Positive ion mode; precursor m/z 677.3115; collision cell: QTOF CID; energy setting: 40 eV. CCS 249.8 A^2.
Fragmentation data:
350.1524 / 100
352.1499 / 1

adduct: [2M+Na]+
formula: C15H25N3O3S
precursor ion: C30H50N6NaO6S2+
